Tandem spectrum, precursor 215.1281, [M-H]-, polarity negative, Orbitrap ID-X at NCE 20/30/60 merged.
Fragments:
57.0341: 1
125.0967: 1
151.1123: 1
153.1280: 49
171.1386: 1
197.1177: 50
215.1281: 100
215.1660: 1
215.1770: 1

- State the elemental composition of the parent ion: C11H19O4-
- Which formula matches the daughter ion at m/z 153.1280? C10H17O-
- Elemental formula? C11H20O4
- Compound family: Lipids and lipid-like molecules > Fatty Acyls > Fatty acids and conjugates
- Groups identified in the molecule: carboxylic acid; long alkyl chain
- Identity: Undecanedioic acid
- Give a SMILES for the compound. O=C(O)CCCCCCCCCC(=O)O
